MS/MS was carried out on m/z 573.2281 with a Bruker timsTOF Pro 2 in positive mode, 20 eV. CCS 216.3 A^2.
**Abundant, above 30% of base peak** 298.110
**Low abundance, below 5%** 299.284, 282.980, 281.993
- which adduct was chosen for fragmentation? [2M+Na]+
- State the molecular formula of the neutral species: C12H21NO4S
- formula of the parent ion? C24H42N2NaO8S2+
